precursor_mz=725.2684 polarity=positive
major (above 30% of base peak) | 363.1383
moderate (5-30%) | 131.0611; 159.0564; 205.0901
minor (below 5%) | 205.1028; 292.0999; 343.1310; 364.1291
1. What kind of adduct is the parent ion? [2M+H]+
2. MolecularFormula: C16H16F2N6O2
3. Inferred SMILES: O=C(Cc1ccc2[nH]ncc2c1)N1CCn2c(nn(CC(F)F)c2=O)C1
4. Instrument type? Bruker timsTOF Pro 2
5. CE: 60 eV
6. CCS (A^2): 242.3
